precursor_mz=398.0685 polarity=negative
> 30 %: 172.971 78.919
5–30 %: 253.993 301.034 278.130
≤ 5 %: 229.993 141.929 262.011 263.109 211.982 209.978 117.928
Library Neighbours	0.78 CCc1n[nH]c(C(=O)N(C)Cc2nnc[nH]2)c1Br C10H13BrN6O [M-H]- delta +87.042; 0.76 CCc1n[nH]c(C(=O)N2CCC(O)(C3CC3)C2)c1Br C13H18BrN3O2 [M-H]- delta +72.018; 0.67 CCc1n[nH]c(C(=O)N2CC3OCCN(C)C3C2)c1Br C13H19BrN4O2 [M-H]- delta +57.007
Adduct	[M-H]-
Neutral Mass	399.0758
Formula	C17H20BrF2N3O
Precursor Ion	C17H19BrF2N3O-
Fragments	278.130 C17H16N3O-, 253.993 C9H9BrN3O-, 229.993 C7H9BrN3O-, 172.971 C5H6BrN2-, 141.929 C4HBrN-, 78.919 Br-
Name	4-bromo-N-(1,1-difluoro-4-phenylbutan-2-yl)-3-ethyl-N-methyl-1H-pyrazole-5-carboxamide
Smiles	CCc1n[nH]c(C(=O)N(C)C(CCc2ccccc2)C(F)F)c1Br
Instrument	Bruker timsTOF Pro 2
Collision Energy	40 eV
Ccs	180.7
